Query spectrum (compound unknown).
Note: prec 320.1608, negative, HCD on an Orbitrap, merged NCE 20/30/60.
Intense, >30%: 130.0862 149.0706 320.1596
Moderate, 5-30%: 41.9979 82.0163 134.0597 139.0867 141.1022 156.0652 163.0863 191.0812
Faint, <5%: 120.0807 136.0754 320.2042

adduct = [M-H]-
neutral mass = 321.1689
precursor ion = C16H22N3O4-
fragments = 156.0652 C7H10NO3-; 149.0706 C8H9N2O-; 130.0862 C6H12NO2-
diagnostic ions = 41.9979 = cyanate
formula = C16H23N3O4
rdbe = 7
groups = carboxylic acid; amide
smiles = CCC(C)C(NC(=O)Cn1nc2c(cc1=O)CCCC2)C(=O)O
